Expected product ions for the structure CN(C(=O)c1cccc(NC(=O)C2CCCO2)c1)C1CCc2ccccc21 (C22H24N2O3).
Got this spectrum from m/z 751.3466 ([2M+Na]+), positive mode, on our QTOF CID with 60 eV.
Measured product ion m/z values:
387.169 100
151.088 22
249.125 17
117.071 7
218.083 6
271.107 4
Ion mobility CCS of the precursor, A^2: 282.6
